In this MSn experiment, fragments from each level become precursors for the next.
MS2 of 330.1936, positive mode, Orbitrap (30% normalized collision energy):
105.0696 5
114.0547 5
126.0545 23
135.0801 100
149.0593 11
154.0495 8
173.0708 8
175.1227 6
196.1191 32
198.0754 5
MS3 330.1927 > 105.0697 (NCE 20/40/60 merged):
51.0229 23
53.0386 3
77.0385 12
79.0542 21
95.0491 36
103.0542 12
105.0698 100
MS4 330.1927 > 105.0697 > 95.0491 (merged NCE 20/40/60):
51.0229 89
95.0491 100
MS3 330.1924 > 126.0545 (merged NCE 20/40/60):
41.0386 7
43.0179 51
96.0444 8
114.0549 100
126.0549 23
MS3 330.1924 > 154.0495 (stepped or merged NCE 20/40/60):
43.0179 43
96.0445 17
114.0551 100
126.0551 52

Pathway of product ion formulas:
C17H24N5O2+ -(C9H15N5O2)-> C8H9+
Question: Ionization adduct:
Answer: [M+H]+
Question: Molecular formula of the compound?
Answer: C17H23N5O2
Question: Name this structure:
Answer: 1-[1-(3-methoxyphenyl)ethyl]-4-(1-methyl-1H-1,2,3-triazole-5-carbonyl)piperazine
Question: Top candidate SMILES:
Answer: C1CN(C(=O)c2cnnn2C)CCN1C(C)c1cccc(OC)c1
